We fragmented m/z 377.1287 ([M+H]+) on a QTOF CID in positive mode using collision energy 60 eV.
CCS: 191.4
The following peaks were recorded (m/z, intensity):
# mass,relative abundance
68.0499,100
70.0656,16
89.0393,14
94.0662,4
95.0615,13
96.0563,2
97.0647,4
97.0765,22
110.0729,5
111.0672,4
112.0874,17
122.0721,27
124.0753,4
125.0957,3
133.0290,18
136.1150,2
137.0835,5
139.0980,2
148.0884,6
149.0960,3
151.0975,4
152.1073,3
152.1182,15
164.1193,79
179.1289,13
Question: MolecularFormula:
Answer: C17H20N4O4S
Question: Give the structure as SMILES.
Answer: CC(C)c1nc2n(n1)CCCC2NS(=O)(=O)c1ccc2c(c1)C(=O)OC2
